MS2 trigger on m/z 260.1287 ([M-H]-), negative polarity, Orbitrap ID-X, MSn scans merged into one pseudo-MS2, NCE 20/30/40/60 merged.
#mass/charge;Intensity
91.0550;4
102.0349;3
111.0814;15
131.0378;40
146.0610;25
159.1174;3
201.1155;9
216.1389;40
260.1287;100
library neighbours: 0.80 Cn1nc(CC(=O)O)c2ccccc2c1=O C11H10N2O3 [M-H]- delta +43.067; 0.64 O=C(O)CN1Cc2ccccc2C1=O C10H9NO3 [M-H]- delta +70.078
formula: C15H19NO3
fragments: 216.1389 C14H18NO-; 146.0610 C9H8NO-; 111.0814 C7H11O-
neutral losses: CO2 (carbon dioxide) to 216.1389
groups: carboxylic acid; amide; benzene ring
smiles: CN(CC(=O)O)C(=O)C1(c2ccccc2)CCCC1
name: 2-[N-methyl-1-(1-phenylcyclopentyl)formamido]acetic acid
